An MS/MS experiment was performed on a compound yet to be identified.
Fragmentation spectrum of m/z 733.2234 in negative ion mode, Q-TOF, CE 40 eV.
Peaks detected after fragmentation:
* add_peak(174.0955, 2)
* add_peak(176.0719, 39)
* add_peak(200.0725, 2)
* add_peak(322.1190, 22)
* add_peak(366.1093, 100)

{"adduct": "[2M-H]-", "fragments": "366.1093 C19H16N3O5-, 322.1190 C18H16N3O3-, 176.0719 C10H10NO2-", "formula": "C19H17N3O5", "rdbe": "13", "groups": "carboxylic acid, amide, benzene ring, furan", "smiles": "O=C(O)C1Cc2ccccc2CN1C(=O)CCc1nc(-c2ccco2)no1", "name": "2-{3-[3-(furan-2-yl)-1,2,4-oxadiazol-5-yl]propanoyl}-1,2,3,4-tetrahydroisoquinoline-3-carboxylic acid"}
